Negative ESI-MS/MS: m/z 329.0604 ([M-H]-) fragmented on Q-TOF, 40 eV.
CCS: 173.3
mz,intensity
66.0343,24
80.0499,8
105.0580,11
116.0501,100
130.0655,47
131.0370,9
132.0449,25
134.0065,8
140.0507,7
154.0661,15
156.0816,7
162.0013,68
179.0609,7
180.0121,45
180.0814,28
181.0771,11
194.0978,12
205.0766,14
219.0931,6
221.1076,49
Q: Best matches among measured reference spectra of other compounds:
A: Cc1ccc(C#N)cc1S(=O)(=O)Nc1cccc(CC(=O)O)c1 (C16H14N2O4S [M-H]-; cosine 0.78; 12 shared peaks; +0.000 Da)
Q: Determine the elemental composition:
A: C16H14N2O4S
Q: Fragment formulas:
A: 180.0121 C8H6NO2S-; 162.0013 C8H4NOS-; 116.0501 C8H6N-
Q: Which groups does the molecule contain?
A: carboxylic acid; aniline nitrogen; nitrile; sulfonamide; benzene ring
Q: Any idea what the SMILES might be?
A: Cc1cc(C#N)ccc1S(=O)(=O)Nc1cccc(CC(=O)O)c1
